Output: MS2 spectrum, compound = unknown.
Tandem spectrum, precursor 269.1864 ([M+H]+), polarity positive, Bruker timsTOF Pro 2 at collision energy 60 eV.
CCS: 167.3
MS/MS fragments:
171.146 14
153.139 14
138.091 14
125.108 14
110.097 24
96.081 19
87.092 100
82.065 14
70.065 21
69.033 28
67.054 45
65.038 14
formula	C14H24N2O3
smiles	O=C(C1CCOC1)N1CCN(C2CCCC2O)CC1
